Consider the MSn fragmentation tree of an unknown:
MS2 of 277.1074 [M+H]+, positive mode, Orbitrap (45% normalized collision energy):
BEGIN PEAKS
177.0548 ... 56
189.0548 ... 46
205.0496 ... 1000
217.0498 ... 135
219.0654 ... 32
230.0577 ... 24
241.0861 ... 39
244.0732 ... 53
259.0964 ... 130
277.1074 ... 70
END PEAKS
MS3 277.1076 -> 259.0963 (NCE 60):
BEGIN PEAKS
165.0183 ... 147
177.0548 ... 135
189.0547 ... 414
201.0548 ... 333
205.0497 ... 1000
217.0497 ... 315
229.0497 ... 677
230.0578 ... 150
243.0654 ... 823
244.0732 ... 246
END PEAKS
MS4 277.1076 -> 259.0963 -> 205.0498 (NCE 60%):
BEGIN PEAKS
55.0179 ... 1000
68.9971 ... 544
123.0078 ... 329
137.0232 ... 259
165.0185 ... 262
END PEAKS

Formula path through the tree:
C15H17O5+ -(H2O)-> C15H15O4+ -(C4H6)-> C11H9O4+
{"formula": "C15H16O5", "class": "Organoheterocyclic compounds > Benzopyrans > 1-benzopyrans", "np_class": "Polyketides / Chromanes", "smiles": "C1(C(C)(C)O)Cc2c(cc3oc(C)cc(=O)c3c2O)O1", "name": "Visammiol", "main_family": "Apiaceae"}
